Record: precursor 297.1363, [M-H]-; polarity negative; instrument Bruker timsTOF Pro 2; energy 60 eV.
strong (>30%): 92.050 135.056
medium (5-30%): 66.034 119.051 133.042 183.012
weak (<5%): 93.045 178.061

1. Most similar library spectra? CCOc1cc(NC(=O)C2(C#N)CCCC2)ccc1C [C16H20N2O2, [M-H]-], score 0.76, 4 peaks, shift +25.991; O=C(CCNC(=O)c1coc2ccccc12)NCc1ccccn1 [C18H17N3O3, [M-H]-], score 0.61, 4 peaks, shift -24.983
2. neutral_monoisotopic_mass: 298.1430
3. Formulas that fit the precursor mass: C11H21F3N4S (-1.1 ppm), C16H18N4O2 (+2.0 ppm), C11H24FN2O4P (-7.4 ppm), C13H22N4O2S (-9.3 ppm); 28 CHNOPSFCl formulas within 10 ppm
4. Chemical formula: C16H18N4O2
5. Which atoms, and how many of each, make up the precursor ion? C16H17N4O2-
6. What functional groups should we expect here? amide; pyridine; pyrimidine
7. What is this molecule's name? 2-cyclopropyl-6-oxo-N-[1-(pyridin-4-yl)propan-2-yl]-1,6-dihydropyrimidine-4-carboxamide
8. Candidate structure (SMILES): CC(Cc1ccncc1)NC(=O)c1cc(=O)[nH]c(C2CC2)n1
